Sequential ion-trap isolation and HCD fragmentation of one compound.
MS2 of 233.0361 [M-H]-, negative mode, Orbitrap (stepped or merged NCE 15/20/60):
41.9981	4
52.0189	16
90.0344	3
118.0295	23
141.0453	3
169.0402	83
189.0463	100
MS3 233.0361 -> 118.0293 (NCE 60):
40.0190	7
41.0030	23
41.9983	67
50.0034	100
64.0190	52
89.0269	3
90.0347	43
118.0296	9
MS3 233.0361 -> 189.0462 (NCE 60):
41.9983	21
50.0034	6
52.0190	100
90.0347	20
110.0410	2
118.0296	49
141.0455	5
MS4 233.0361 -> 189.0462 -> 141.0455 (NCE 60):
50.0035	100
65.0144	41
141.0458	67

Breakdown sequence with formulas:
C11H6FN2O3- -(CO2)-> C10H6FN2O- -(CHFO)-> C9H5N2-
1. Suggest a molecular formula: C11H7FN2O3
2. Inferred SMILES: O=C(O)c1ccc(=O)n(-c2ccccc2F)n1
3. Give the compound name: 1-(2-FLUOROPHENYL)-6-OXO-1,6-DIHYDROPYRIDAZINE-3-CARBOXYLIC ACID
